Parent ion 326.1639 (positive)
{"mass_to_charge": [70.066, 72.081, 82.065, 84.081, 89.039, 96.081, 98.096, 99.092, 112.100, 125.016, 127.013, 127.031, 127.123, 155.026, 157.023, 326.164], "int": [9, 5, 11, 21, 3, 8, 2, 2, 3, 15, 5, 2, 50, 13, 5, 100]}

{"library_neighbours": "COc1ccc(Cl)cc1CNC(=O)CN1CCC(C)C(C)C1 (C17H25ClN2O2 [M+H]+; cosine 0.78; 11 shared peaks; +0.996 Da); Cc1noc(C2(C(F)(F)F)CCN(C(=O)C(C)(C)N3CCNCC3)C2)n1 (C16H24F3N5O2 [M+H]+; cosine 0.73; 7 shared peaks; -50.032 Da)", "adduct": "[M+H]+", "candidate_formulas": "C12H25FN3O4P (-0.1 ppm), C9H24ClN9S (+0.7 ppm), C16H24ClN3O2 (+2.8 ppm), C13H24FNO7 (+9.1 ppm); 31 CHNOPSFCl formulas within 10 ppm", "formula": "C16H24ClN3O2", "fragments": "155.026 C8H8ClO+, 127.123 C7H15N2+, 125.016 C7H6Cl+, 84.081 C5H10N+, 82.065 C5H8N+", "groups": "amide, methoxy, tertiary amine, benzene ring, aryl chloride", "smiles": "COc1ccc(Cl)cc1CNC(=O)CN1CCCN(C)CC1", "name": "N-[(5-chloro-2-methoxyphenyl)methyl]-2-(4-methyl-1,4-diazepan-1-yl)acetamide", "instrument": "Bruker timsTOF Pro 2", "collision_energy": "stepped 20/40/60 eV", "ccs": "174.7"}
